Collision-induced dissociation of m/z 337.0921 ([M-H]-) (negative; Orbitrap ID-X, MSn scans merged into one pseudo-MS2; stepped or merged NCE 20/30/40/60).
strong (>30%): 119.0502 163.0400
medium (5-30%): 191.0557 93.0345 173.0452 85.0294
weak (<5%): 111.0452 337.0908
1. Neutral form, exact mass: 338.1002
2. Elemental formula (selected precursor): C16H17O8-
3. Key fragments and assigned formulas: 191.0557 C7H11O6-; 173.0452 C7H9O5-; 163.0400 C9H7O3-; 119.0502 C8H7O-; 111.0452 C6H7O2-; 93.0345 C6H5O-; 85.0294 C4H5O2-
4. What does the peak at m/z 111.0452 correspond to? C6H7O2-
5. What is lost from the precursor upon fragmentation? C9H6O2 (a coumaroyl unit) to 191.0557
6. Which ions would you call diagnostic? 191.0557 = quinate, 163.0400 = coumarate
7. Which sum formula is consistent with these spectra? C16H18O8
8. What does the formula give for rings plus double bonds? 8
9. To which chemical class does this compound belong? Alcohols and polyols
10. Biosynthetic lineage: Shikimates and Phenylpropanoids; Phenylpropanoids (C6-C3)
11. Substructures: carboxylic acid; ester; phenol; alcohol; benzene ring
12. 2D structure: O=C(C=Cc1ccc(O)cc1)OC1CC(O)(C(=O)O)CC(O)C1O
13. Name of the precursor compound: 3-p-coumaroylquinic acid
